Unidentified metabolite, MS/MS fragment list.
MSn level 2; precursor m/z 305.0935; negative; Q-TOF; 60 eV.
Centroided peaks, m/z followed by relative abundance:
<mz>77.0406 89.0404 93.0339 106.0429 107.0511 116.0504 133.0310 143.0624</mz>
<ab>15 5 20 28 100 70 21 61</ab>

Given [M-H]-, one obtains M = 305.0935 + 1.0073 = 306.1008 Da.
10 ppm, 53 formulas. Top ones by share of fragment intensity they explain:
C18H14N2O3 +1.1 ppm, 100%
C11H14N8OS -1.1 ppm, 100%
C8H12F2N8O3 +2.4 ppm, 100%
Fragment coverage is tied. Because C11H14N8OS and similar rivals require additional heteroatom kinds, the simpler C18H14N2O3 is chosen (+1.1 ppm; RDBE 13).
Interpretation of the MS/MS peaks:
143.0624 C9H7N2-, loss of C9H6O3
133.0310 C8H5O2-, loss of C10H8N2O
116.0504 C8H6N-, loss of C10H7NO3
107.0511 C7H7O-, loss of C11H6N2O2
106.0429 C7H6O-, loss of C11H7N2O2
Identification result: 2-(1,3-dioxaindan-5-yl)-N-(quinolin-3-yl)acetamide (C18H14N2O3) with SMILES O=C(Cc1ccc2c(c1)OCO2)Nc1cnc2ccccc2c1.
